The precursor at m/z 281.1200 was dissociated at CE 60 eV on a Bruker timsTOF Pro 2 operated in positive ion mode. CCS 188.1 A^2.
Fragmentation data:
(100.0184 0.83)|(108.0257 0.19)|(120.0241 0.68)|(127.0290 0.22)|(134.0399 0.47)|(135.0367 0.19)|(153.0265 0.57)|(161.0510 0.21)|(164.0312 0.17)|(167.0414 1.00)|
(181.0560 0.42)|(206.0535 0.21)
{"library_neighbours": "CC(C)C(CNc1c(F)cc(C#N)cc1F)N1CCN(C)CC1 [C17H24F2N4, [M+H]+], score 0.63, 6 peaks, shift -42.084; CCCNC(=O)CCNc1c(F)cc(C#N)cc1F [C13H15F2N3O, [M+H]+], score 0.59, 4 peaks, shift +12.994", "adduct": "[M+H]+", "formula": "C13H14F2N4O", "smiles": "C(N)(=O)N1CCCN(c2c(F)cc(C#N)cc2F)CC1", "name": "4-(4-cyano-2,6-difluorophenyl)-1,4-diazepane-1-carboxamide"}
